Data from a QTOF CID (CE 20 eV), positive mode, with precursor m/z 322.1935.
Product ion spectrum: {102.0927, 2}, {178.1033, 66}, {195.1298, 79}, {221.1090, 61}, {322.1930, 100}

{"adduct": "[M+H]+", "formula": "C17H24FN3O2", "smiles": "C1CCN(c2ccccc2F)CC1NC(=O)NC1(C)CCOC1", "name": "1-[1-(2-fluorophenyl)piperidin-3-yl]-3-(3-methyloxolan-3-yl)urea"}
